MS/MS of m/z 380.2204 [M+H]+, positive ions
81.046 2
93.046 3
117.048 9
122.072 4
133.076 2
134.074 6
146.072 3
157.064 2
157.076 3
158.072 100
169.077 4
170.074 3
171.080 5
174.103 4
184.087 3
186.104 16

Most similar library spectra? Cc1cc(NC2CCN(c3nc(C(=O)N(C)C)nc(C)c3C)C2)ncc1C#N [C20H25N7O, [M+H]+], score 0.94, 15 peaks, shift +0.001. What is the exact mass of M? 379.2121. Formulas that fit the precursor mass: C17H34NO6P (+2.0 ppm), C20H25N7O (+2.8 ppm), C16H30FN3O6 (+3.3 ppm), C18H35Cl2N3O (-6.8 ppm), C17H31F2N3O2S (+6.9 ppm); 41 CHNOPSFCl formulas within 10 ppm. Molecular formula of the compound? C20H25N7O. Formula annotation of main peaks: 186.104 C11H12N3+; 174.103 C10H12N3+; 169.077 C11H9N2+; 158.072 C9H8N3+; 122.072 C6H8N3+. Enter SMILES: Cc1cc(C#N)cc(NC2CCN(c3nc(C(=O)N(C)C)nc(C)c3C)C2)n1. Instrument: Bruker timsTOF Pro 2. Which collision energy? 60 eV. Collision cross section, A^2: 194.8.
